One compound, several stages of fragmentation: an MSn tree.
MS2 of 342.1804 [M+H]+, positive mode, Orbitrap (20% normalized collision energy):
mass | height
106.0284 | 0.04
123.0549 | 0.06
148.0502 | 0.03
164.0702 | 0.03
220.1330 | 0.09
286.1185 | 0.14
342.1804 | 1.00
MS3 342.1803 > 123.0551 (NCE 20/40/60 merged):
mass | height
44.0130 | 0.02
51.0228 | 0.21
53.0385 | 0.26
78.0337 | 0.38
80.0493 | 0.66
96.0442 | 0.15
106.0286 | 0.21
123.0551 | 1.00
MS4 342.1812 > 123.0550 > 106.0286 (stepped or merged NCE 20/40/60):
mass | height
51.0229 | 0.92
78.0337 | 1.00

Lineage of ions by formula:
C19H24N3O3+ -(C13H17NO2)-> C6H7N2O+ -(H3N)-> C6H4NO+
FORMULA: C19H23N3O3
SMILES: CCCCOc1ccc(C=NNC(=O)c2cccnc2)cc1OCC
NAME: N'-(4-butoxy-3-ethoxybenzylidene)nicotinohydrazide
